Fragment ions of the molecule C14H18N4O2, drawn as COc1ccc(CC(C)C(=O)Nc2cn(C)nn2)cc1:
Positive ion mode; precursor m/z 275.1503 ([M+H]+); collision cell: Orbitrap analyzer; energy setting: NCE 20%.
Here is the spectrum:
S, > 30 %: 99.0665 [C3H7N4+] / 121.0648 [C8H9O+] / 275.1505 [C14H19N4O2+]
M, 5–30 %: 71.0604 / 149.0961 [C10H13O+] / 173.0963 / 188.1071 / 214.1103 / 229.1338 / 257.1398 [C14H17N4O+]
